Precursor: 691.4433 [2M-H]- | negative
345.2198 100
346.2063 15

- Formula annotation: C20H30N2O3
- What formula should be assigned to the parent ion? C40H59N4O6-
- MS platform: Bruker timsTOF Pro 2
- Energy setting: 20 eV
- CCS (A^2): 264.1
